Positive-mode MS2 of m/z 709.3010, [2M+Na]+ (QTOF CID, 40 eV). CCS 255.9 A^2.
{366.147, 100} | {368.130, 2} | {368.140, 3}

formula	C15H25N3O4S
precursor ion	C30H50N6NaO8S2+
